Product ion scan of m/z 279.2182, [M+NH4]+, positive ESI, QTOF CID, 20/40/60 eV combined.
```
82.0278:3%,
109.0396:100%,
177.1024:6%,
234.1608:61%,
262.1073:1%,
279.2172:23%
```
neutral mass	261.1841
formula	C15H23N3O
fragments	234.1608 C13H20N3O+, 177.1024 C10H13N2O+, 109.0396 C5H5N2O+
smiles	Cc1[nH]ccc1C(=O)N1CCC(NCC2CC2)CC1
name	N-(cyclopropylmethyl)-1-(2-methyl-1H-pyrrole-3-carbonyl)piperidin-4-amine
